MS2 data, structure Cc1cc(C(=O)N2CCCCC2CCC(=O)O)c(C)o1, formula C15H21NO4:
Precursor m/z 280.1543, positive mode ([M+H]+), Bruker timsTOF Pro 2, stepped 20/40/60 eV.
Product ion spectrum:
81.034 66
123.044 999
140.107 146
280.155 70
